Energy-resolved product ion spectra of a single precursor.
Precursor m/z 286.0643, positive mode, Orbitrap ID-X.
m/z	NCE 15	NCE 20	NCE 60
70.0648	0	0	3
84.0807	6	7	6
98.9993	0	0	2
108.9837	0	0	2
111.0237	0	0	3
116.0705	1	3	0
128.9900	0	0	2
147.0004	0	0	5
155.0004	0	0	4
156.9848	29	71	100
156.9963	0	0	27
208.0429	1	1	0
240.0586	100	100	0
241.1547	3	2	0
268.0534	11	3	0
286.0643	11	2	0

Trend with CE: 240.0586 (C12H12ClFNO+) dominant early, 156.9848 (C7H3ClFO+) dominant late.
1. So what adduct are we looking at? [M+H]+
2. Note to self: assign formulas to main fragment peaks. 268.0534 C13H12ClFNO2+, 240.0586 C12H12ClFNO+, 156.9848 C7H3ClFO+
3. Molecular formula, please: C13H13ClFNO3
4. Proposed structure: C1CCCC1(NC(=O)c1cccc(F)c1Cl)C(=O)O
